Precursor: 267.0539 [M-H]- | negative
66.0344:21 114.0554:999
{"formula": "C12H13ClN2O3", "smiles": "O=C(O)C1CCCN1C(=O)Nc1cccc(Cl)c1", "instrument": "Orbitrap ID-X", "collision_energy": "NCE 60%"}
